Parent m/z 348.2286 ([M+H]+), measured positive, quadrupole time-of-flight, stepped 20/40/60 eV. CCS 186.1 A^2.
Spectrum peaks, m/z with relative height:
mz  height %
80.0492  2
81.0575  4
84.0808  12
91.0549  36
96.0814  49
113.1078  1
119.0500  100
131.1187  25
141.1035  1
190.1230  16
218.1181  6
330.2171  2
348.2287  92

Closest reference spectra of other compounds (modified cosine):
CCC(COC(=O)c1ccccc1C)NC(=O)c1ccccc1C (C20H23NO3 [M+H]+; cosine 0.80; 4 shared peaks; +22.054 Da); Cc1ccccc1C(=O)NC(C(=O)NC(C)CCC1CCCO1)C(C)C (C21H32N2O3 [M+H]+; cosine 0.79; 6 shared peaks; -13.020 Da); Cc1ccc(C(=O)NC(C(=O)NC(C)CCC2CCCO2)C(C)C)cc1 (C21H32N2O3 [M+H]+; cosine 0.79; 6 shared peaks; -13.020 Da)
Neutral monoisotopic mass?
347.2209
What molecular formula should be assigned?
C19H29N3O3
In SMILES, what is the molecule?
Cc1cccc(C(=O)NC(C(=O)NCC2(O)CCN(C)C2)C(C)C)c1
What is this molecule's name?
N-[(3-hydroxy-1-methylpyrrolidin-3-yl)methyl]-3-methyl-2-[(3-methylphenyl)formamido]butanamide
